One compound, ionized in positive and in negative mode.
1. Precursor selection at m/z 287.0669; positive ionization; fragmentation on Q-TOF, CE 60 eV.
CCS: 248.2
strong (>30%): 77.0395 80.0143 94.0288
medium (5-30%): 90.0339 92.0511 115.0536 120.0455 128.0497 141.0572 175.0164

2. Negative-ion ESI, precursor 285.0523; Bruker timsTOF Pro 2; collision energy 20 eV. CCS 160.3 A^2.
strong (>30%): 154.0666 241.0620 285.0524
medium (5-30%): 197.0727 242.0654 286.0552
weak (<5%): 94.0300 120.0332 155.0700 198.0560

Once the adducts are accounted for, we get 286.0596 from 287.0669 as [M+H]+, 286.0596 from 285.0523 as [M-H]-.
Best-fit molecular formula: C14H10N2O5. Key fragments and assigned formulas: from the [M-H]- precursor, 241.0620 C13H9N2O3-; 197.0727 C12H9N2O-. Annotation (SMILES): Cc1oc2[nH]c(=O)n(-c3ccccc3)c(=O)c2c1C(=O)O. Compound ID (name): 6-methyl-2,4-dioxo-3-phenyl-1H,2H,3H,4H-furo[2,3-d]pyrimidine-5-carboxylic acid.
